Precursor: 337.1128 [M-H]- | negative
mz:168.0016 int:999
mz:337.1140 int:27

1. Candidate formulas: C17H20ClFN2O2 (+1.0 ppm), C15H16F6N2 (-5.0 ppm), C10H16F6N4O2 (+6.9 ppm); 67 CHNOPSFCl formulas within 10 ppm
2. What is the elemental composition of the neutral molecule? C17H20ClFN2O2
3. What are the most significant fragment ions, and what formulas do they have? 168.0016 C8H4ClFN-
4. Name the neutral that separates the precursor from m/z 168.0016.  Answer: C9H15NO2
5. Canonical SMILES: CC1(C)CC(NC(=O)c2[nH]c3ccc(F)cc3c2Cl)C(C)(C)O1
6. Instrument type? Bruker timsTOF Pro 2
7. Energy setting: 40 eV
8. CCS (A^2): 184.3
